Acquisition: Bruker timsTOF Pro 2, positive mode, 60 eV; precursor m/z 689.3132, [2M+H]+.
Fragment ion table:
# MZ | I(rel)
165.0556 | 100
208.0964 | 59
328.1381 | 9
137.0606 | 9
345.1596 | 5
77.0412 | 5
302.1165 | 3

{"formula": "C19H21FN2O3", "groups": "amide, methoxy, secondary amine, benzene ring, piperazine, aryl fluoride", "smiles": "COc1cc(OC)cc(C(=O)N2CCNCC2c2cccc(F)c2)c1"}
